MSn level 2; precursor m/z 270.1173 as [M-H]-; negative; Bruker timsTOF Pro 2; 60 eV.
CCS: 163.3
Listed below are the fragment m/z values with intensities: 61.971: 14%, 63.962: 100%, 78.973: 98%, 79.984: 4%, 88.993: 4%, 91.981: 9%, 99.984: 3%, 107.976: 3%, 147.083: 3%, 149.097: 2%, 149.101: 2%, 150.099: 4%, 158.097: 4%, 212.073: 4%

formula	C13H21NO3S
smiles	Cc1cc(C)c(C)c(S(=O)(=O)NCC(C)O)c1C
